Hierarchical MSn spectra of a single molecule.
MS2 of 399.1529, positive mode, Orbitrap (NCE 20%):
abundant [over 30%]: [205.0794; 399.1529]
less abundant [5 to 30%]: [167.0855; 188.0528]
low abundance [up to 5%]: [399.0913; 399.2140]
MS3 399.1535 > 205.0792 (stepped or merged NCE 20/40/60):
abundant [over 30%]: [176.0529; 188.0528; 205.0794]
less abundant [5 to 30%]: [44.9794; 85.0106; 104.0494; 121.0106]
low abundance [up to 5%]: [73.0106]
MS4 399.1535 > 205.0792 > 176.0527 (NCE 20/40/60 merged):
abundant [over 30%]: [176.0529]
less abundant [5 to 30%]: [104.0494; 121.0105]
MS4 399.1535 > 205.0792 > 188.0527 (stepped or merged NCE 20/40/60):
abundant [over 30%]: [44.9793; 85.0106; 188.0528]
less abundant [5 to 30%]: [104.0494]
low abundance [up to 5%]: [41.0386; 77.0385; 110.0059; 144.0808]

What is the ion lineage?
C25H23N2OS+ -(C14H10O)-> C11H13N2S+ -(CH3N)-> C10H10NS+
C25H23N2OS+ -(C14H10O)-> C11H13N2S+ -(H3N)-> C11H10NS+
Question: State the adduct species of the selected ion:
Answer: [M+H]+
Question: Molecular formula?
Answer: C25H22N2OS
Question: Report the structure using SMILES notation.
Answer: O=C(NCCc1csc(-c2ccccc2)n1)C(c1ccccc1)c1ccccc1
